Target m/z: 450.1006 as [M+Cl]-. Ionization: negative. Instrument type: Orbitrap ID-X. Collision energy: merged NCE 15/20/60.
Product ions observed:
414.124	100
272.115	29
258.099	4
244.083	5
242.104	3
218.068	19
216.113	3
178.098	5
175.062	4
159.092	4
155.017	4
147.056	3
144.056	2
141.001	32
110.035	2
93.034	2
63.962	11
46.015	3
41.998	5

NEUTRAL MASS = 415.1314
CANDIDATE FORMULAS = C19H21N5O4S (-0.5 ppm), C19H27ClFN3S2 (-1.7 ppm), C12H24F3NO11 (+2.5 ppm), C16H22FN5O5S (-3.3 ppm); 88 CHNOPSFCl formulas within 5 ppm
FORMULA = C19H21N5O4S
FRAGMENTS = 414.124 C19H20N5O4S-, 272.115 C13H14N5O2-, 218.068 C9H8N5O2-, 178.098 C9H12N3O-, 63.962 O2S-
DIAGNOSTIC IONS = 41.998 = cyanate
SMILES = CCC(CS(=O)(=O)c1ccccc1)NC(=O)c1cnn(-c2ccc(=O)[nH]n2)c1C
